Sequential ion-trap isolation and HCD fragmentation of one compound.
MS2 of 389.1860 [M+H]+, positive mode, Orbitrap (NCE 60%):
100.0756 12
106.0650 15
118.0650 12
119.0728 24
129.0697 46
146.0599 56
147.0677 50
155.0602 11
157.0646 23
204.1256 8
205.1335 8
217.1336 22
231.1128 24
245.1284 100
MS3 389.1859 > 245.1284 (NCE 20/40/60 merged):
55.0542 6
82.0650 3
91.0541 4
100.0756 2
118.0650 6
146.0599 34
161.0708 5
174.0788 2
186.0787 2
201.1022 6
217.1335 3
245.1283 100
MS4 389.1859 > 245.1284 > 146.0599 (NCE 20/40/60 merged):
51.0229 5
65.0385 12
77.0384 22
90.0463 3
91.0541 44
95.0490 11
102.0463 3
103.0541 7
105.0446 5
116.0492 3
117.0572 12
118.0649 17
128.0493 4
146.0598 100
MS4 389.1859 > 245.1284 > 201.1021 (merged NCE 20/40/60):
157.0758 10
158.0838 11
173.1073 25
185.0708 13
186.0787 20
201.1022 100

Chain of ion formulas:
C24H25N2O3+ -(C10H8O)-> C14H17N2O2+ -(C5H9NO)-> C9H8NO+
C24H25N2O3+ -(C10H8O)-> C14H17N2O2+ -(C2H4O)-> C12H13N2O+
formula	C24H24N2O3
smiles	Cc1cc(NC(=O)COc2ccc3ccccc3c2)ccc1N1CCCCC1=O
